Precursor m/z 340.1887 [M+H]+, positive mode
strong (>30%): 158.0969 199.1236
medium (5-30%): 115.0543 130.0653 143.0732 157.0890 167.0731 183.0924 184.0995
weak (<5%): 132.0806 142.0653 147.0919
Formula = C17H21N7O
Precursor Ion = C17H22N7O+
Fragments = 199.1236 C13H15N2+; 184.0995 C12H12N2+; 183.0924 C12H11N2+; 167.0731 C12H9N+
Name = N-{[3,5-dimethyl-1-(2-methylphenyl)-1H-pyrazol-4-yl]methyl}-N-methyl-2-(1H-1,2,3,4-tetrazol-1-yl)acetamide
Smiles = Cc1ccccc1-n1nc(C)c(CN(C)C(=O)Cn2cnnn2)c1C
Instrument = Bruker timsTOF Pro 2
Collision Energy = 40 eV
Ccs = 174.5
